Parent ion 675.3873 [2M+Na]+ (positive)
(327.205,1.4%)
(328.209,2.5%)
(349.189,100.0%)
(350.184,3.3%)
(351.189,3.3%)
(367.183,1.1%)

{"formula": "C20H26N2O2", "rdbe": "9", "instrument": "Bruker timsTOF Pro 2", "collision_energy": "20/40/60 eV combined", "ccs": "273.6"}
